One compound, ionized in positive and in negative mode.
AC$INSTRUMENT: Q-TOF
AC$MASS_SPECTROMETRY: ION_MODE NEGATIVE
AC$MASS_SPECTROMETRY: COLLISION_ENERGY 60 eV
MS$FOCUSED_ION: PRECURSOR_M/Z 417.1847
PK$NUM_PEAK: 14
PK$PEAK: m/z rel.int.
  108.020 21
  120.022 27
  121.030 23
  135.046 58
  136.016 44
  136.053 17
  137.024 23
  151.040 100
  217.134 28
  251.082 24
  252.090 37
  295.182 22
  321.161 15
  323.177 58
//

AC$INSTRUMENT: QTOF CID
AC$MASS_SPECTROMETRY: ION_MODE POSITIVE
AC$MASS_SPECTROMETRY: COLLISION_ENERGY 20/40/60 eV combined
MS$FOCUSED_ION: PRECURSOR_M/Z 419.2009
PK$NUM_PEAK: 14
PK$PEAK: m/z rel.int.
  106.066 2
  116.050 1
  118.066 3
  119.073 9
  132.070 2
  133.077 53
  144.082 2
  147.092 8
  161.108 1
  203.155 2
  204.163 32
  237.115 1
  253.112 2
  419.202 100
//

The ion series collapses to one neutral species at 418.1920 from 417.1847 as [M-H]-, 418.1936 from 419.2009 as [M+H]+.
What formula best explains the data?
C22H30N2O4S
Major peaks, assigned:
from the [M+H]+ precursor, 204.163 C13H20N2+, 147.092 C9H11N2+, 133.077 C8H9N2+, 119.073 C8H9N+, 118.066 C8H8N+
Give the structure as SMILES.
COc1cc(C)c(S(=O)(=O)Nc2cccc3c2CN(CCC(C)C)C3)cc1OC
What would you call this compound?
4,5-dimethoxy-2-methyl-N-[2-(3-methylbutyl)-2,3-dihydro-1H-isoindol-4-yl]benzene-1-sulfonamide
